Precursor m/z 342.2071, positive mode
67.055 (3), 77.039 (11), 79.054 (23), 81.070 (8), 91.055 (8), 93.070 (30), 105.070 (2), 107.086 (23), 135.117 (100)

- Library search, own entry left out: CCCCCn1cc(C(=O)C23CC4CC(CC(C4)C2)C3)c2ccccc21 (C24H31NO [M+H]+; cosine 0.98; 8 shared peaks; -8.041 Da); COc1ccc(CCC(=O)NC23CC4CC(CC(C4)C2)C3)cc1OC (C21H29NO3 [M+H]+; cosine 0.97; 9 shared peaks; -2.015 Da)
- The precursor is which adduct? [M+H]+
- Best-fit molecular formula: C21H27NO3
- Annotated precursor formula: C21H28NO3+
- SMILES: O=C(N1CCOC(c2cccc(O)c2)C1)C12CC3CC(CC(C3)C1)C2
- MS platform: Bruker timsTOF Pro 2
- Collision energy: 60 eV
- CCS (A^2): 183.3
